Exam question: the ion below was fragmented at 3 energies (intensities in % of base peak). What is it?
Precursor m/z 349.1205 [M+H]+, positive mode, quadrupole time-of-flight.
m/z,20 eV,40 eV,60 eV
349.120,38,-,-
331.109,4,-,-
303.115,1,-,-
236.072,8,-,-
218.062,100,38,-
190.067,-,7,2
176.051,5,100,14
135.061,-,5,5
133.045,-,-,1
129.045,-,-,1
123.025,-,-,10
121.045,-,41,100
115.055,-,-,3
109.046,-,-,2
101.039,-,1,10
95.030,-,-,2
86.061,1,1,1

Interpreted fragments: 218.062 C12H9FNO2+, 176.051 C10H7FNO+
Which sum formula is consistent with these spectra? C17H17FN2O5
Suggested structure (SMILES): C(=O)(CCc1ncc(-c2ccc(F)cc2)o1)N1CCOCC1C(=O)O
